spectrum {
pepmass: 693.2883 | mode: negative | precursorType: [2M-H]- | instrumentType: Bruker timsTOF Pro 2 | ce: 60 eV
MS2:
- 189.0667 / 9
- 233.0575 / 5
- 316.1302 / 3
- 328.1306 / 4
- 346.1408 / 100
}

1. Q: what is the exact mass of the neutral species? 347.1481
2. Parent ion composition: C34H41N6O10-
3. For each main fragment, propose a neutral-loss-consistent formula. 346.1408 C17H20N3O5-, 328.1306 C17H18N3O4-, 189.0667 C10H9N2O2-
4. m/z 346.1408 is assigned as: C17H20N3O5-
5. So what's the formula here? C17H21N3O5
6. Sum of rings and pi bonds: 9
7. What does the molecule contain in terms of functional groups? amide; alcohol; benzene ring; morpholine; pyrimidine
8. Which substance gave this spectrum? 3-ethyl-7-[2-(hydroxymethyl)-6-methylmorpholine-4-carbonyl]-1,2,3,4-tetrahydroquinazoline-2,4-dione
9. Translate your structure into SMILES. CCn1c(=O)[nH]c2cc(C(=O)N3CC(C)OC(CO)C3)ccc2c1=O
